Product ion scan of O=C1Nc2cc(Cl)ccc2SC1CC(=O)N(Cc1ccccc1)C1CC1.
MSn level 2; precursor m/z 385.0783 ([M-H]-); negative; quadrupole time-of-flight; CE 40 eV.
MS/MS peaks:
156.9749 11 C9HOS-
157.9835 68 C6H5ClNS-
167.9680 100 C7H3ClNS-
183.9626 7 C7H3ClNOS-
193.9842 32 C9H5ClNS-
221.9776 5 C10H5ClNOS-
284.0311 5 C16H11ClNS-
385.0791 9 C20H18ClN2O2S-
Collision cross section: 187.3
